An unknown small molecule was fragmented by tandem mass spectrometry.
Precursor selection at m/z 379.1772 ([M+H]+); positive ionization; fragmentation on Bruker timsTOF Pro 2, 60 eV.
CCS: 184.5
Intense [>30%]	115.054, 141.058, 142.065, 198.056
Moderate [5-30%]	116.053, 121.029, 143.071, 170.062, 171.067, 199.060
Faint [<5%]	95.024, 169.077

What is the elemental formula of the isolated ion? C21H23N4O3+. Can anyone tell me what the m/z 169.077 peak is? C11H9N2+. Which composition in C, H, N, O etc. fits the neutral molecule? C21H22N4O3. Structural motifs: amide, benzene ring, pyridine, morpholine, pyrazole. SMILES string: n1(CC)cc(C2CN(C(=O)c3ccc(Oc4cccnc4)cc3)CCO2)cn1.
